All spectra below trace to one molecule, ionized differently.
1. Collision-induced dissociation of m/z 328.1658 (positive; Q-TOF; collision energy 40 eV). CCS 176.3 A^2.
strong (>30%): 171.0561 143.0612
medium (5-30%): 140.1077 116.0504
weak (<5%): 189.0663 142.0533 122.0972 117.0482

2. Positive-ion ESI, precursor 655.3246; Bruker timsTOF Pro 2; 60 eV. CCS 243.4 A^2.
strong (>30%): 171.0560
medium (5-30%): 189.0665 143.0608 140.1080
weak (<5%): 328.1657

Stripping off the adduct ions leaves 327.1585 from 328.1658 as [M+H]+; 327.1587 from 655.3246 as [2M+H]+.
Formula	C18H21N3O3
Fragments	from the [M+H]+ precursor, 171.0561 C10H7N2O+; 143.0612 C9H7N2+; 142.0533 C9H6N2+; 140.1077 C8H14NO+; 116.0504 C8H6N+
Smiles	c1ccc(C(=O)N2CCCCC2CCC(=O)O)cc1-n1cccn1
